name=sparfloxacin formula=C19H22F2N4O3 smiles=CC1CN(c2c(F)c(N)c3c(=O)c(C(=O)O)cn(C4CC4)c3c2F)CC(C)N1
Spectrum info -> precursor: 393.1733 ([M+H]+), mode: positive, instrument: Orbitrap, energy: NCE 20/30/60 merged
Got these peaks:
tall (>30%):
393.173 [C19H23F2N4O3+] 349.183 [C18H23F2N4O+] 292.125 [C15H16F2N3O+] 251.086 230.073 [C12H9FN3O+] 58.065 [C3H8N+]
medium (5-30%):
237.083 [C12H11F2N2O+] 231.080 224.076 [C11H10F2N2O+] 216.057 98.096 [C6H12N+] 84.081 [C5H10N+]
